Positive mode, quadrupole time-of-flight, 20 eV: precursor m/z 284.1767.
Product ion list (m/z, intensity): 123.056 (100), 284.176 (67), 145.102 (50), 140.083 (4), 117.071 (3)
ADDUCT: [M+H]+
FORMULA: C17H21N3O
SMILES: Cc1nn(C)cc1C(=O)NCC1CCCc2ccccc21
